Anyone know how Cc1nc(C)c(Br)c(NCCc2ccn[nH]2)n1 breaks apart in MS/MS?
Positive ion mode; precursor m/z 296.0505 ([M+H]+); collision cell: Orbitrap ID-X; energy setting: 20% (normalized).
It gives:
[95.0603, 14]
[201.9975, 15]
[296.0507, 100]
